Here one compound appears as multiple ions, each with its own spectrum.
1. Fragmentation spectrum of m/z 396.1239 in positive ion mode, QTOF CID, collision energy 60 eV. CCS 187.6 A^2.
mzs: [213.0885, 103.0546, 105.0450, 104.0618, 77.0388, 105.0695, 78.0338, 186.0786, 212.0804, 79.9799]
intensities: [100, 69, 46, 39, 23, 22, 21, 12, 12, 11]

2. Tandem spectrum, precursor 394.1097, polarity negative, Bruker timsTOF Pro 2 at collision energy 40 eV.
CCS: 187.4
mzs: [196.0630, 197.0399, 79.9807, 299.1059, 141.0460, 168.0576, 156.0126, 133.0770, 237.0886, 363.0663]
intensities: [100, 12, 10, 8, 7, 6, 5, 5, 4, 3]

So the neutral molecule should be 395.1166 from 396.1239 as [M+H]+, 395.1170 from 394.1097 as [M-H]-.
formula	C18H17N7O2S
fragments	from the [M+H]+ precursor, 213.0885 C10H9N6+; 105.0695 C8H9+; 104.0618 C8H8+; 103.0546 C8H7+; 77.0388 C6H5+
smiles	CC(Nc1ccc2nnc(-c3ccccn3)n2n1)c1cccc(S(N)(=O)=O)c1
